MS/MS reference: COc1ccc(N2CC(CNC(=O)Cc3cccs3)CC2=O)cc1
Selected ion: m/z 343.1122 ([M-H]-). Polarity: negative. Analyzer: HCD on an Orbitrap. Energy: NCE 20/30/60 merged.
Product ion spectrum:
41.9980/8 [CNO-]; 96.0032/21; 97.0112/100 [C5H5S-]; 122.9906/13 [C6H3OS-]; 343.1111/44 [C18H19N2O3S-]
